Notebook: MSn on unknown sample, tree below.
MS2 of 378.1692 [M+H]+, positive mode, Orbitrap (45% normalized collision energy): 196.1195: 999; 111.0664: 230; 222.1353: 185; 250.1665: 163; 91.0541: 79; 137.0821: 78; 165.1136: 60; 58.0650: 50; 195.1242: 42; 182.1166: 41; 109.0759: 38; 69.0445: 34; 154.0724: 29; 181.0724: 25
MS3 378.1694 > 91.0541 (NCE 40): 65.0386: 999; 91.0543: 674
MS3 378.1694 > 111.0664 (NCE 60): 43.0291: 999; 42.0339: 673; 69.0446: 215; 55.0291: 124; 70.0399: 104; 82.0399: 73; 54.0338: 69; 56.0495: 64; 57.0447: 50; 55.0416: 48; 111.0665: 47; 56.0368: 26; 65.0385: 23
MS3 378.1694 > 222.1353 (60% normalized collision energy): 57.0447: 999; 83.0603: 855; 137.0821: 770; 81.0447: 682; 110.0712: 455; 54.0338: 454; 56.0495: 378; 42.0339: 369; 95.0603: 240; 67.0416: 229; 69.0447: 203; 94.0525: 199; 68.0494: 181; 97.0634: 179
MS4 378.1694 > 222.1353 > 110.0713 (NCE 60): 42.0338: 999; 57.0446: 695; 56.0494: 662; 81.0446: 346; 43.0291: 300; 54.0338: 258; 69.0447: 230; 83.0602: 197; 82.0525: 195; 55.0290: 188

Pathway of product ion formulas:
C18H25ClN5O2+ -(C11H18ClN5O2)-> C7H7+
C18H25ClN5O2+ -(C14H18ClNO2)-> C4H7N4+
C18H25ClN5O2+ -(C8H9ClO)-> C10H16N5O+
FORMULA	C18H24ClN5O2
SMILES	CC(C)NC(=O)c1nnc(N2CCC(Oc3ccccc3Cl)CC2)n1C
